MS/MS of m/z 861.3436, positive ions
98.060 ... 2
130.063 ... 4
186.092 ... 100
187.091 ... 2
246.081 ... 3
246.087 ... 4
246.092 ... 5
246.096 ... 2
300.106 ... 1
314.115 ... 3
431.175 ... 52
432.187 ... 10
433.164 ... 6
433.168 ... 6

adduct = [2M+H]+
formula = C21H26N4O4S
fragments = 431.175 C21H27N4O4S+; 186.092 C12H12NO+
smiles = Cc1noc(C)c1S(=O)(=O)N1CCN(C(=O)CCCc2c[nH]c3ccccc23)CC1
instrument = Bruker timsTOF Pro 2
collision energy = 40 eV
ccs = 289.2
